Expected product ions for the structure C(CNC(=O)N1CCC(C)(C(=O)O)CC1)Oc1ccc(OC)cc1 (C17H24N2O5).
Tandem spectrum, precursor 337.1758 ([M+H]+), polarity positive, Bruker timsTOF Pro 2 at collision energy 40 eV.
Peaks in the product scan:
**tall [> 30 %]** 82.0652 [C5H8N+]	98.0967 [C6H12N+]	142.0869 [C7H12NO2+]	213.1240 [C10H17N2O3+]
**medium [5–30 %]** 74.0237	79.0544 [C6H7+]	81.0701 [C6H9+]	83.0854 [C6H11+]	95.0491 [C6H7O+]	99.0554 [C4H7N2O+]	124.0761 [C7H10NO+]	126.0919 [C7H12NO+]	127.0757 [C7H11O2+]	144.1021 [C7H14NO2+]	167.1184 [C9H15N2O+]	170.0817 [C8H12NO3+]
**short [≤ 5 %]** 71.0493 [C4H7O+]	96.0809 [C6H10N+]	99.0808 [C6H11O+]	108.0809 [C7H10N+]
